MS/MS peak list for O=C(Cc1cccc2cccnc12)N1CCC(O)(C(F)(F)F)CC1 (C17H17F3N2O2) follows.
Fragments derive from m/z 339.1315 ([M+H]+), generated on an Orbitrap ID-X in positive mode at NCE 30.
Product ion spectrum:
**dominant, over 30%** 170.060 [C11H8NO+]
**intermediate, 5 to 30%** 160.075 142.065 [C10H8N+]
